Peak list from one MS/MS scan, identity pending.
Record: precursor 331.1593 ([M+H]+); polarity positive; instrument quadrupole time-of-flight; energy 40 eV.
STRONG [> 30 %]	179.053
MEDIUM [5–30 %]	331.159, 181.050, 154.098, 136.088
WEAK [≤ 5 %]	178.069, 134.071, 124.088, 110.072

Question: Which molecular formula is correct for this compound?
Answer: C17H22N4OS
Question: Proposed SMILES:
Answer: Cc1nnc2n1CC(NC(=O)c1cc3c(s1)CCCCC3)CC2
